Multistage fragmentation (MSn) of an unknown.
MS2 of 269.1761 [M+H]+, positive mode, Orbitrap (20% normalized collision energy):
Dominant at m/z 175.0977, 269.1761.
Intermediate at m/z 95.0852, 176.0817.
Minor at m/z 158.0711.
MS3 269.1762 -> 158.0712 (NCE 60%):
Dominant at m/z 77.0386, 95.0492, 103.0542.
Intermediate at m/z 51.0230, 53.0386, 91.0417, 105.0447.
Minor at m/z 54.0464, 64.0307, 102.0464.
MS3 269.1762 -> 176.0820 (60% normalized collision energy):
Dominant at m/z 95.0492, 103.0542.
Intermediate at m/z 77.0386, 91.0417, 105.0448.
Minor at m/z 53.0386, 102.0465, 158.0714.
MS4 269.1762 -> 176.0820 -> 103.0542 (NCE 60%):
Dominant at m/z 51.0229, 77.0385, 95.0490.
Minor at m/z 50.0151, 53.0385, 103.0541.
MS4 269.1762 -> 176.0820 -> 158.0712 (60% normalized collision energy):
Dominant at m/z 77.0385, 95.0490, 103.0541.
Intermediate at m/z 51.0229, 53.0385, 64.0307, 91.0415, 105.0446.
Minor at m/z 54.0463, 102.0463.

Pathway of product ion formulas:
C16H21N4+ -(C7H13N)-> C9H8N3+
{"formula": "C16H20N4", "smiles": "c1ccc(-n2cnc(CNC3CC4CCC3C4)n2)cc1"}
